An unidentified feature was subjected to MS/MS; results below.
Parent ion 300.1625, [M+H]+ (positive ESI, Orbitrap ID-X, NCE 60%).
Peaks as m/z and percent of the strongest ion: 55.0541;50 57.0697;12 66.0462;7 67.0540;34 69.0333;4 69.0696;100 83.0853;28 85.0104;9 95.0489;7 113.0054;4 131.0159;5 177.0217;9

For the [M+H]+ case the neutral comes to 300.1625 - 1.0073 = 299.1552 Da.
Only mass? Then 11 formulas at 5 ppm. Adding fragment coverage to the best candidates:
C15H25NO3S -1.0 ppm, 97%
C9H26N5O2PS +2.5 ppm, 93%
C8H22FN7O2S +4.2 ppm, 93%
The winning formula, C15H25NO3S, shows a -1.0 ppm deviation and RDBE 4.
Assigned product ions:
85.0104 C4H5S+, loss of C11H21NO3
83.0853 C6H11+, loss of C9H15NO3S
69.0696 C5H9+, loss of C10H17NO3S
67.0540 C5H7+, loss of C10H19NO3S
66.0462 C5H6+, loss of C10H20NO3S
57.0697 C4H9+, loss of C11H17NO3S; butyl cation
55.0541 C4H7+, loss of C11H19NO3S
Suggested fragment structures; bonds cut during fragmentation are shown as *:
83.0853 *C1CCCCC1
69.0696 *CCCCC*
Confirmed: O=S1(=O)C=CC(CC(=O)NC(CC)C2CCCCC2)C1 (C15H25NO3S).
Stereo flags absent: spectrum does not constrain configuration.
